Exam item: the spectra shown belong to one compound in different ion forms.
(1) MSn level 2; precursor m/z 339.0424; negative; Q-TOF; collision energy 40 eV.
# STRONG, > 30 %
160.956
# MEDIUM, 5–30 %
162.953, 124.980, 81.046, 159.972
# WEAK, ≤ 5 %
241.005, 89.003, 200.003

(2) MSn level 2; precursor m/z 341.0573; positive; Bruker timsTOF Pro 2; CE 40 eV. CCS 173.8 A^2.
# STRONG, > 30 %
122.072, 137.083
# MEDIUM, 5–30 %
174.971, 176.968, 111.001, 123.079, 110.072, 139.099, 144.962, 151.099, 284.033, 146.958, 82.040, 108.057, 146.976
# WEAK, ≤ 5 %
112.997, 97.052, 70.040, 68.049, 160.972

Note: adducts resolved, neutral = 340.0497 from 339.0424 as [M-H]-; 340.0500 from 341.0573 as [M+H]+.
Formula	C14H14Cl2N4O2
Fragments	from the [M+H]+ precursor, 139.099 C6H11N4+, 137.083 C6H9N4+, 122.072 C6H8N3+, 111.001 C6H4Cl+, 110.072 C5H8N3+
Smiles	O=C(COc1cc(Cl)cc(Cl)c1)NCc1nncn1C1CC1
Name	N-[(4-cyclopropyl-4H-1,2,4-triazol-3-yl)methyl]-2-(3,5-dichlorophenoxy)acetamide
